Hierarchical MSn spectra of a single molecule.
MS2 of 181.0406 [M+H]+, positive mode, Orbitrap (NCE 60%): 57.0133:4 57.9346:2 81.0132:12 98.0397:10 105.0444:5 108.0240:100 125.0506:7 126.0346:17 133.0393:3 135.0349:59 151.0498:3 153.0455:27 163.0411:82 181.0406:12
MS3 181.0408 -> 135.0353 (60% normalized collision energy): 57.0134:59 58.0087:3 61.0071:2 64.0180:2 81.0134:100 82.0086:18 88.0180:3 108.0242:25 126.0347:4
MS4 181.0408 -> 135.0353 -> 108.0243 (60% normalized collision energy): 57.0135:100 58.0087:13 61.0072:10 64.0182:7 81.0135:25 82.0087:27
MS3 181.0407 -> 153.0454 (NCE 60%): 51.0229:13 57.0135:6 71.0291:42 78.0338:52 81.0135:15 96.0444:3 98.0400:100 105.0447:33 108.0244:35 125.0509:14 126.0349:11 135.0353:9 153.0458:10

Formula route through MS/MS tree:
C8H6FN2O2+ -(CH2O2)-> C7H4FN2+ -(CHN)-> C6H3FN+
C8H6FN2O2+ -(CO)-> C7H6FN2O+
Molecular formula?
C8H5FN2O2
Top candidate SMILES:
O=C(O)c1cc(F)cc2[nH]cnc12
Chemical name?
6-fluoro-1H-1,3-benzodiazole-4-carboxylic acid
